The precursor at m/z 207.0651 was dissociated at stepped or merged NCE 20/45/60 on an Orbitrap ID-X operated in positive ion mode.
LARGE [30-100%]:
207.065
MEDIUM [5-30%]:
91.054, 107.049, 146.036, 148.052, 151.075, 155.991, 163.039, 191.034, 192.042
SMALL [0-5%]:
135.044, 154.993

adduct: [M+H]+
fragments: 192.042 C10H8O4+; 191.034 C10H7O4+; 163.039 C9H7O3+; 148.052 C9H8O2+; 146.036 C9H6O2+
formula: C11H10O4
np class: Shikimates and Phenylpropanoids > Coumarins > Simple coumarins
groups: methoxy; benzene ring
smiles: c1(OC)cc2ccc(=O)oc2cc1OC
name: Scoparone
